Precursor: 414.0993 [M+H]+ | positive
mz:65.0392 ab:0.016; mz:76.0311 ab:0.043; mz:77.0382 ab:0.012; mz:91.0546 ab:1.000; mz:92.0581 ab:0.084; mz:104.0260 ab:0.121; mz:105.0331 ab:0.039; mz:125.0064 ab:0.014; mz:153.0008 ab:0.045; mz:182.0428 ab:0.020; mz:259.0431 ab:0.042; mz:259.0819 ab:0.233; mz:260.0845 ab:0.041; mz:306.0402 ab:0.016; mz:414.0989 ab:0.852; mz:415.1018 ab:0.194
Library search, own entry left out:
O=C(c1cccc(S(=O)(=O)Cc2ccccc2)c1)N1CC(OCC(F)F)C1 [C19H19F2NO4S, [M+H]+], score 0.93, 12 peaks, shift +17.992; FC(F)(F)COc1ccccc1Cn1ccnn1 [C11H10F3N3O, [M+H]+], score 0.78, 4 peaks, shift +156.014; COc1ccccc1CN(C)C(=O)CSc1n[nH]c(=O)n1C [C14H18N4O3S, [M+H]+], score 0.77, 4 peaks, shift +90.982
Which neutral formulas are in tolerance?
C14H24NO9PS (+2.6 ppm), C19H18F3NO4S (+2.8 ppm), C14H25ClN3O5PS (-5.0 ppm), C14H21FNO10P (+8.0 ppm); 217 CHNOPSFCl formulas within 10 ppm
Top-ranked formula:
C19H18F3NO4S
Determine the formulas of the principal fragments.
153.0008 C7H5O2S+; 104.0260 C7H4O+; 91.0546 C7H7+; 76.0311 C6H4+
Determine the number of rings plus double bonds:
10
Annotation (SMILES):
O=C(c1cccc(S(=O)(=O)Cc2ccccc2)c1)N1CCC(O)(C(F)(F)F)C1
Which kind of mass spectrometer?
Bruker timsTOF Pro 2
Which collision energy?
20/40/60 eV combined
Collision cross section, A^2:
189.3
